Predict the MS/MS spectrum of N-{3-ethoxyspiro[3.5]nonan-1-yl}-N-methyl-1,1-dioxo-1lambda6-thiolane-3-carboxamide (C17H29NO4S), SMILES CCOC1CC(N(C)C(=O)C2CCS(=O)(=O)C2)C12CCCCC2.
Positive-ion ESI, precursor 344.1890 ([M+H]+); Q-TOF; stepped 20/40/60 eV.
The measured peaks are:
peak_mz: 67.0547 h: 12.3 annotation: C5H7+
peak_mz: 77.0388 h: 24.1 annotation: C6H5+
peak_mz: 79.0544 h: 51.0 annotation: C6H7+
peak_mz: 81.0701 h: 11.8 annotation: C6H9+
peak_mz: 85.0650 h: 22.9 annotation: C5H9O+
peak_mz: 91.0545 h: 9.9 annotation: C7H7+
peak_mz: 93.0701 h: 54.5 annotation: C7H9+
peak_mz: 95.0858 h: 8.3 annotation: C7H11+
peak_mz: 121.1015 h: 100.0 annotation: C9H13+
peak_mz: 123.1166 h: 3.9 annotation: C9H15+
peak_mz: 139.1122 h: 4.9 annotation: C9H15O+
peak_mz: 152.1438 h: 6.1 annotation: C10H18N+
peak_mz: 167.1435 h: 53.6 annotation: C11H19O+
peak_mz: 178.0538 h: 9.2 annotation: C6H12NO3S+
peak_mz: 298.1476 h: 10.0 annotation: C15H24NO3S+
peak_mz: 344.1900 h: 54.4 annotation: C17H30NO4S+
Ion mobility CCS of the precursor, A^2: 184.2
